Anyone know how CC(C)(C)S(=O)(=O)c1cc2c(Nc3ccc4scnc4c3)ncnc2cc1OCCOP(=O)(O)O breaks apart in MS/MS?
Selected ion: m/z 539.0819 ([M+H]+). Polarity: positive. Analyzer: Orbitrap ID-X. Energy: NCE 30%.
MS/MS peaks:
292.0436;10
316.0421;24
323.0063;100
341.0173;21
349.0214;23
367.0329;38
417.0428;25
419.0578;14
446.9992;89
465.0120;23
539.0845;13
